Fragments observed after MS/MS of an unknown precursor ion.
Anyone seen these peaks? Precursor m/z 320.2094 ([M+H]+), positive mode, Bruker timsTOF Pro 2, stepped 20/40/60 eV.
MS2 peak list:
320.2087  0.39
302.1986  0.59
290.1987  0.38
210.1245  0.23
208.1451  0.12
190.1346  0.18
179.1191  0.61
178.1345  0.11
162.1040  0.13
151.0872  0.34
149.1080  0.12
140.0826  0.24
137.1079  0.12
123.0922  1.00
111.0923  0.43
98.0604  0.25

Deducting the [M+H]+ adduct from the precursor gives 320.2094 - 1.0073 = 319.2021 Da.
Mass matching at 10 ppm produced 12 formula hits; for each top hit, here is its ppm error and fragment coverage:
C13H26FN5O3 +0.5 ppm, 65%
C14H30N3O3P -1.1 ppm, 62%
C16H25N5O2 +4.1 ppm, 100%
Final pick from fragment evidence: C16H25N5O2, at +4.1 ppm, RDBE 7.
Fragment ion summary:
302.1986 C16H24N5O+, loss of water (H2O)
290.1987 C15H24N5O+, loss of formaldehyde (CH2O)
210.1245 C10H16N3O2+, loss of C6H10N2
179.1191 C10H15N2O+, loss of C6H11N3O
151.0872 C8H11N2O+, loss of C8H15N3O
140.0826 C6H10N3O+, loss of C10H16N2O
123.0922 C7H11N2+, loss of C9H15N3O2
111.0923 C6H11N2+, loss of C10H15N3O2
98.0604 C5H8NO+, loss of C11H18N4O
Fragmentation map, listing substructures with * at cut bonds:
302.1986 *CCC(NCc1noc(CCC)n1)C(*)c1c(C)nn(C)c1C
290.1987 *CC(NCc1noc(CCC)n1)C(*)c1c(C)nn(C)c1C
210.1245 *C1OCCC1NCc1noc(CCC)n1
179.1191 *C1CCOC1c1c(C)nn(C)c1C
Output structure N(Cc1noc(CCC)n1)C1CCOC1c1c(C)nn(C)c1C, formula C16H25N5O2.
